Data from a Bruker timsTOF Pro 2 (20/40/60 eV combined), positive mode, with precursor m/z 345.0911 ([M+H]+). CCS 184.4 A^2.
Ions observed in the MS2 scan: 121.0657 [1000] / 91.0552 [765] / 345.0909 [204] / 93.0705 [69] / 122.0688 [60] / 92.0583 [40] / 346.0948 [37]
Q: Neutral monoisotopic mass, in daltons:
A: 344.0831
Q: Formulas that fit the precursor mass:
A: C25H12O2 (+0.3 ppm), C11H15F3N2O7 (+2.0 ppm), C17H16N2O4S (+2.2 ppm), C15H18FO6P (+3.8 ppm), C13H9F5N6 (+8.5 ppm); 102 CHNOPSFCl formulas within 10 ppm
Q: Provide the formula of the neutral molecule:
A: C17H16N2O4S
Q: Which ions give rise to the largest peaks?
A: 121.0657 C8H9O+, 93.0705 C7H9+, 91.0552 C7H7+
Q: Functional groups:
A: sulfone; methoxy; benzene ring
Q: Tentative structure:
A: COc1ccccc1Cc1nc(-c2ccc(S(C)(=O)=O)cc2)no1
